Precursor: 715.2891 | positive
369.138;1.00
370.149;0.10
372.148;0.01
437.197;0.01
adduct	[2M+Na]+
formula	C19H20F2N2O2
fragments	369.138 C19H20F2N2NaO2+
rdbe	10
instrument	Bruker timsTOF Pro 2
collision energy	60 eV
ccs	253.1
